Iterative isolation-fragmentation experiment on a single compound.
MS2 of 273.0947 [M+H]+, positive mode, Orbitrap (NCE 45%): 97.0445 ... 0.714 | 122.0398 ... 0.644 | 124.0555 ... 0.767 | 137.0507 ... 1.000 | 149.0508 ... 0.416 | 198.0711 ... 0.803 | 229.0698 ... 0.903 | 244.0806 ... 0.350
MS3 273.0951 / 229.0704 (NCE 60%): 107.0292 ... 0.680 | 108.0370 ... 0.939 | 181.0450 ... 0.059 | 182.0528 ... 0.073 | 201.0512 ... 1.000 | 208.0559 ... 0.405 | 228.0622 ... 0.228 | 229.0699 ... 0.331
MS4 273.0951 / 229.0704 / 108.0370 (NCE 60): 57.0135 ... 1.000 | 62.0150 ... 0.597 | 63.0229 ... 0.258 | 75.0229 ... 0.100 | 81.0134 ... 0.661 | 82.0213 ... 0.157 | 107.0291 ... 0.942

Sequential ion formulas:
C14H11F2N4+, minus H2N3 gives C14H9F2N+
Formula: C14H10F2N4
Smiles: c1cc(F)ccc1-c1nnn(-c2ccccc2F)c1N
Name: 1-(2-fluorophenyl)-4-(4-fluorophenyl)-1H-1,2,3-triazol-5-amine
